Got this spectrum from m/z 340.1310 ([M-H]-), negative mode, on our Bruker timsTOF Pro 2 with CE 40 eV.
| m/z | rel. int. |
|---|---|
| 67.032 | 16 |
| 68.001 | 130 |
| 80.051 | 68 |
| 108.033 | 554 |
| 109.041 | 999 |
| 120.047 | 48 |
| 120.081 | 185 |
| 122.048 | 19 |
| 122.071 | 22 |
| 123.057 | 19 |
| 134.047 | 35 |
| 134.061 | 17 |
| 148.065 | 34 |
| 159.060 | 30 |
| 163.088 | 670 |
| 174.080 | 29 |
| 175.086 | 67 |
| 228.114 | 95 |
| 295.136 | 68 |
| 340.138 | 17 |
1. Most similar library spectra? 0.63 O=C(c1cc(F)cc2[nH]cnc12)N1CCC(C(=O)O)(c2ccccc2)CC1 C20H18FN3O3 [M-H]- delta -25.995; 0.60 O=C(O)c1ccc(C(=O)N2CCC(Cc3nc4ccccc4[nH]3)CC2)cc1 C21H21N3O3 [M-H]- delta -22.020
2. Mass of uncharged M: 341.1376
3. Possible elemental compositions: C18H19N3O4 (+2.1 ppm), C14H23F3NO3P (+4.4 ppm), C12H28N3O2PS2 (+6.5 ppm), C15H29ClFNS2 (-9.1 ppm); 55 CHNOPSFCl formulas within 10 ppm
4. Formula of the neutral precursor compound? C18H19N3O4
5. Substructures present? carboxylic acid; amide; benzene ring; piperidine
6. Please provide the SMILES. O=C(O)c1cccc(C(=O)N2CCCC(c3noc(C4CC4)n3)C2)c1
